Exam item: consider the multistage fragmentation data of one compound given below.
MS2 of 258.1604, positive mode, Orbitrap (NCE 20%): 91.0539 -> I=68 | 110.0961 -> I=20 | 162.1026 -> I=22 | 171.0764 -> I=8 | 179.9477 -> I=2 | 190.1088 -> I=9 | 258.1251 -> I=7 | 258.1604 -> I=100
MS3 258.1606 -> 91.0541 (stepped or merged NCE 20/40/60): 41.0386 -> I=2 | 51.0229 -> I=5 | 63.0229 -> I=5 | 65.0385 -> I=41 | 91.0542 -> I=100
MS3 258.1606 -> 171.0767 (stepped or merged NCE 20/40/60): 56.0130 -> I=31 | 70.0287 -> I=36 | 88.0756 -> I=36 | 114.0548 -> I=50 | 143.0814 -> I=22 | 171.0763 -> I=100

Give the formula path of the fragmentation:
C15H20N3O+ -(C8H13N3O)-> C7H7+
{"adduct": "[M+H]+", "formula": "C15H19N3O", "smiles": "c1ccc(CNc2nnc(CC3CCCC3)o2)cc1"}
